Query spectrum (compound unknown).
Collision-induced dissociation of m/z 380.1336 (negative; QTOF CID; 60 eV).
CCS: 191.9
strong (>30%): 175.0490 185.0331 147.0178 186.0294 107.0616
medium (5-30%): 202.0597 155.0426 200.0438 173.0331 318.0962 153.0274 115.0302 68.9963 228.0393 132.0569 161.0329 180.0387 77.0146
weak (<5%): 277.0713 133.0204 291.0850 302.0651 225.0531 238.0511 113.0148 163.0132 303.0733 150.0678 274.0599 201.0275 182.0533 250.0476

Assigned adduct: [M-H]-. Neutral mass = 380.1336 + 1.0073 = 381.1409 Da.
With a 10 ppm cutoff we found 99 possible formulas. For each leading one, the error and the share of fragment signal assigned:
C17H18F3N5O2 -1.0 ppm, 98%
C20H17F2N5O +2.0 ppm, 99%
C18H22F2N3O2P -2.3 ppm, 100%
Same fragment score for C17H18F3N5O2 and C18H22F2N3O2P; reported formula C17H18F3N5O2 (error -1.0 ppm, RDBE 10).
So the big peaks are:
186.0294 C7H3F3N3-, loss of C10H14N2O2
185.0331 C8H4F3N2-, loss of C9H13N3O2
175.0490 C7H6F3N2-, loss of C10H11N3O2
147.0178 C5H2F3N2-, loss of C12H15N3O2
107.0616 C6H7N2-, loss of C11H10F3N3O2
Structural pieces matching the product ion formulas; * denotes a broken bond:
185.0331 *CCc1nc(C(F)(F)F)ncc1C*
147.0178 *c1cnc(C(F)(F)F)nc1*
All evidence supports C17H18F3N5O2 with the connectivity CC1Cc2c(C(=O)N3CCc4nc(C(F)(F)F)ncc4C3)n[nH]c2C(C)O1.
